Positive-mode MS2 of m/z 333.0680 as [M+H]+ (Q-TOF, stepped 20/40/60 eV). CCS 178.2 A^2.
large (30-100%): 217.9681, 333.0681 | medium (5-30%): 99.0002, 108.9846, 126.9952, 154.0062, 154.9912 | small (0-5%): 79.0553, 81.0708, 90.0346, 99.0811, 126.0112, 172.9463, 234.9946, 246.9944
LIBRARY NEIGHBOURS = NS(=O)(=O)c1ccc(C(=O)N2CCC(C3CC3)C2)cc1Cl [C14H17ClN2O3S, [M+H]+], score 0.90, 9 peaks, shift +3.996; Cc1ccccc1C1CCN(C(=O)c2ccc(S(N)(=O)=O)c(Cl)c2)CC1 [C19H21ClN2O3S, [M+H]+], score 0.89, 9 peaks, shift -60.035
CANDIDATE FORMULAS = C16H10F2N2O4 (-0.4 ppm), C13H17ClN2O4S (+2.9 ppm), C16H13ClF4O (+4.9 ppm), C10H15ClF2N2O6 (+6.2 ppm), C8H15ClF2N6O2S (-8.0 ppm); 103 CHNOPSFCl formulas within 10 ppm
FORMULA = C13H17ClN2O4S
PRECURSOR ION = C13H18ClN2O4S+
GROUPS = amide; sulfonamide; benzene ring; aryl chloride
SMILES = NS(=O)(=O)c1ccc(C(=O)NCC2CCCOC2)cc1Cl
